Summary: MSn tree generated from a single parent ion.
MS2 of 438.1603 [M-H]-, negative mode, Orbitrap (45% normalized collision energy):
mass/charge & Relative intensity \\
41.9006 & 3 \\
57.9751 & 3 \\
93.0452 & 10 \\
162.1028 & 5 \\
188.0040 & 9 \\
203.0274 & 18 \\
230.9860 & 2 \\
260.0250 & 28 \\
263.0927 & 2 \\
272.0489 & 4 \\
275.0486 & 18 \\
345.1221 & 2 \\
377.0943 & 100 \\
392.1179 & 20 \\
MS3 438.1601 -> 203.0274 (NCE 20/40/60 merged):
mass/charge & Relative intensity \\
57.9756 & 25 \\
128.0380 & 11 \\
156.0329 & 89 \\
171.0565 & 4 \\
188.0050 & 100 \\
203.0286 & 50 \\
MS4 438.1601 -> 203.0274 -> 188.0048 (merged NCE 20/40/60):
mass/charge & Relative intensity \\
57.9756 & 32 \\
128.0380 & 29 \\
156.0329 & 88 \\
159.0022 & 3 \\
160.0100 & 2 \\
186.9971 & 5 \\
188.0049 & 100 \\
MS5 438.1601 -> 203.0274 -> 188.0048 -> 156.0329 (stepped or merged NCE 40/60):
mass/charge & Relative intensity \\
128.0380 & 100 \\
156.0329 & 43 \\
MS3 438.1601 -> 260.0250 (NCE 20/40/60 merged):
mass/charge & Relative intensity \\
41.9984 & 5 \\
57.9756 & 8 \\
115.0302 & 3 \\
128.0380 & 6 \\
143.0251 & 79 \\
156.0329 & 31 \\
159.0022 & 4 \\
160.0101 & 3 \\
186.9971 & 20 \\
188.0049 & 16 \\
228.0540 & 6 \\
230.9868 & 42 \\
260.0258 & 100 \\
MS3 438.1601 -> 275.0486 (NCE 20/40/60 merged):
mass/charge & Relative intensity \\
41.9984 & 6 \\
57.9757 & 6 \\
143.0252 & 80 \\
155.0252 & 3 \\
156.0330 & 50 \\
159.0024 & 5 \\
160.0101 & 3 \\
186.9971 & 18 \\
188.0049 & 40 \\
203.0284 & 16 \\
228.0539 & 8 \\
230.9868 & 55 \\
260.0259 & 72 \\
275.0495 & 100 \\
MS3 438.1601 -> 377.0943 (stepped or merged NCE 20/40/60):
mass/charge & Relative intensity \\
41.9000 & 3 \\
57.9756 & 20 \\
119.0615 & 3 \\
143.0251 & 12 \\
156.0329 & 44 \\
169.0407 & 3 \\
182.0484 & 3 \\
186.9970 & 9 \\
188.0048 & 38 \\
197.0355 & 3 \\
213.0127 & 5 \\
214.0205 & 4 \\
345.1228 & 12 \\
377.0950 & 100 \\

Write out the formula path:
C22H24N5O3S- -(C12H17N3O2)-> C10H7N2OS- -(CH3)-> C9H4N2OS- -(S)-> C9H4N2O-
C22H24N5O3S- -(C9H13N3)-> C13H11N2O3S-
1. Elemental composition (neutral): C22H25N5O3S
2. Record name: ETHYL 5-METHOXY-3-{[4-(PYRIDIN-2-YL)PIPERAZINE-1-CARBOTHIOYL]AMINO}-1H-INDOLE-2-CARBOXYLATE
3. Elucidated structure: n1ccccc1N1CCN(C(=S)Nc2c(C(=O)OCC)[nH]c3ccc(OC)cc23)CC1
